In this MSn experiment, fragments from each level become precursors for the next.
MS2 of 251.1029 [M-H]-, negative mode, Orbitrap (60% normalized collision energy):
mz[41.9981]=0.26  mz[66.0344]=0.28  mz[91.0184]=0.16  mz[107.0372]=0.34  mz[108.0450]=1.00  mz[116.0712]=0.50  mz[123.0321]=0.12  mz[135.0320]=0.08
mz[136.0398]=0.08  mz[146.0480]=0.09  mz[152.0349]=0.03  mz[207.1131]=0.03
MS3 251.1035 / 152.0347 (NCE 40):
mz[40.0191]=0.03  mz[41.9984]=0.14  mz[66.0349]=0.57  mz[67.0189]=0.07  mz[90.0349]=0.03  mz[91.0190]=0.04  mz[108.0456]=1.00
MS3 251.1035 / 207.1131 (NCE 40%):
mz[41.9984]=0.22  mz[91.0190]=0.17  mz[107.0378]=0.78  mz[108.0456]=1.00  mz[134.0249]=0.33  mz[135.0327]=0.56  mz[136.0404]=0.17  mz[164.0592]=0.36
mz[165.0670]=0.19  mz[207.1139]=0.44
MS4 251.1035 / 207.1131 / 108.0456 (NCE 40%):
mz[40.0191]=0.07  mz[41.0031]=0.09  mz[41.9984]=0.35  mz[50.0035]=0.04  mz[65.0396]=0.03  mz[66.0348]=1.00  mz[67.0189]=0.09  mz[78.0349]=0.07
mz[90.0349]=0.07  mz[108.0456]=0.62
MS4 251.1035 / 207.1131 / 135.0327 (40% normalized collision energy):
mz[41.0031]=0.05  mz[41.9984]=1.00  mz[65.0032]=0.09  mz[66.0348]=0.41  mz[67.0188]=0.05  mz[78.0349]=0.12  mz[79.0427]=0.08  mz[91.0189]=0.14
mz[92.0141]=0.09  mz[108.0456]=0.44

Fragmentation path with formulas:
C12H15N2O4-, minus CO2 gives C11H15N2O2-, minus C5H9NO gives C6H6NO-
C12H15N2O4-, minus CO2 gives C11H15N2O2-, minus C4H10N gives C7H5NO2-
- Assigned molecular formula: C12H16N2O4
- Top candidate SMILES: N(CCC)(CC(=O)O)C(=O)c1ccc(C)[nH]c1=O
